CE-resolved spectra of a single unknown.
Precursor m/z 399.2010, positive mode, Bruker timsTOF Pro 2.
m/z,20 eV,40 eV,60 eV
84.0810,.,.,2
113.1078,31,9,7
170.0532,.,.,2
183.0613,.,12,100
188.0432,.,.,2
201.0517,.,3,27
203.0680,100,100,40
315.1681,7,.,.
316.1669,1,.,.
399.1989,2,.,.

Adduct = [M+NH4]+
Fragments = 113.1078 C6H13N2+
Formula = C21H23N3O4
Smiles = COc1ccccc1N1C(=O)CC(N2CCN(c3ccc(O)cc3)CC2)C1=O
